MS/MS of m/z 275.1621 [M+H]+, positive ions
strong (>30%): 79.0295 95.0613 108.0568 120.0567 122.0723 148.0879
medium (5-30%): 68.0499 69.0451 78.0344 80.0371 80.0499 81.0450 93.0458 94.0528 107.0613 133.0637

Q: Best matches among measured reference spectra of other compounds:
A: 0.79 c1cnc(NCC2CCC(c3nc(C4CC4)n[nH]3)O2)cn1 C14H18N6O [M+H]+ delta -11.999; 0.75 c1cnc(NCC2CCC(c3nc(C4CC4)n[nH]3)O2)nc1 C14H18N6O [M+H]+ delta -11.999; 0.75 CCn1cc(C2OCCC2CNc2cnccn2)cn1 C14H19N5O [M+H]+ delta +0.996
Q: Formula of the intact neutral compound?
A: C13H18N6O
Q: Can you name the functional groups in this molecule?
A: tertiary amine; piperazine; pyrimidine
Q: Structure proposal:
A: CCc1nc(CN2CCN(c3ccncn3)CC2)no1
Q: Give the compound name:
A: 4-{4-[(5-ethyl-1,2,4-oxadiazol-3-yl)methyl]piperazin-1-yl}pyrimidine
Q: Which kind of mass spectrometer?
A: Bruker timsTOF Pro 2
Q: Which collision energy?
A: 60 eV
Q: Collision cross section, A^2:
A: 170.8
